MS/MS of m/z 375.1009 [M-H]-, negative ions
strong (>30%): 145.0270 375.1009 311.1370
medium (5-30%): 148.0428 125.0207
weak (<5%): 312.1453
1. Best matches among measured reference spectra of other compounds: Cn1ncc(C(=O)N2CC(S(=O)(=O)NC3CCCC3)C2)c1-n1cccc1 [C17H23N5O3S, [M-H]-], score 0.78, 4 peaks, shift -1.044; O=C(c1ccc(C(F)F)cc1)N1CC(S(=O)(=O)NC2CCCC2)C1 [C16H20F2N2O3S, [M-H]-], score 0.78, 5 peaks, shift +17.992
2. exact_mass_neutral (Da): 376.1068
3. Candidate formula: C16H19F3N2O3S
4. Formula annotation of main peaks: 148.0428 C5H10NO2S-, 145.0270 C7H4F3-, 125.0207 C7H3F2-
5. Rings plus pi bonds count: 7
6. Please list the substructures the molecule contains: amide, sulfonamide, benzene ring, aryl fluoride
7. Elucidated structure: C1(NS(=O)(=O)C2CN(C(=O)c3cccc(C(F)F)c3F)C2)CCCC1
8. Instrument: Bruker timsTOF Pro 2
9. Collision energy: 20 eV
10. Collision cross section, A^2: 202.2
